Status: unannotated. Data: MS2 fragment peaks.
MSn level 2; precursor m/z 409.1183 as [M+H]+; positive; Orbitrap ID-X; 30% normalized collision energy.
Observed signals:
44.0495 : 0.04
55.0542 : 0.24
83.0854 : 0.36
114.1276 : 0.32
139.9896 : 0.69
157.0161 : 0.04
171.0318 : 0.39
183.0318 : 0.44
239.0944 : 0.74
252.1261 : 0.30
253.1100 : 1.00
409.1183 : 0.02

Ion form [M+H]+; neutral M computed as 409.1183 - 1.0073 = 408.1110.
Elemental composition C19H22Cl2N4O2 (-2.3 ppm, RDBE 10), picked from 110 formulas within 5 ppm.
Key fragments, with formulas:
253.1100 C13H18ClN2O+, loss of C6H5ClN2O
239.0944 C12H16ClN2O+, loss of C7H7ClN2O
183.0318 C8H8ClN2O+, loss of C11H15ClN2O
171.0318 C7H8ClN2O+, loss of C12H15ClN2O
139.9896 C6H3ClNO+, loss of C13H20ClN3O
114.1276 C7H16N+, loss of C12H7Cl2N3O2
83.0854 C6H11+, loss of C13H12Cl2N4O2
Fragment-to-structure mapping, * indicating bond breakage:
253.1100 *C(CC(C)C)CN(C)C(=O)c1ccncc1Cl
239.0944 *CC(CC(C)C)NC(=O)c1ccncc1Cl
183.0318 *CN(C)C(=O)c1ccncc1Cl
171.0318 *N(C)C(=O)c1ccncc1Cl
Solution: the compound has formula C19H22Cl2N4O2 and SMILES CC(C)CC(CN(C)C(=O)c1ccncc1Cl)NC(=O)c1ccncc1Cl.
